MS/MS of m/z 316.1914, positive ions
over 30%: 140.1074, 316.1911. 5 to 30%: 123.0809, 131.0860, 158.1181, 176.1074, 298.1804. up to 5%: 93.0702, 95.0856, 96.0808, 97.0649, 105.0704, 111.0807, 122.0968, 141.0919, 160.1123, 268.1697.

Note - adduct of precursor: [M+H]+
Give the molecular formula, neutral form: C19H25NO3
Structure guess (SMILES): O=C(Cc1ccc2c(c1)CCC2)NC1CC(O)C12CCOCC2
Which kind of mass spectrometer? Bruker timsTOF Pro 2
Which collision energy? 20 eV
Collision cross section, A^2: 176.5
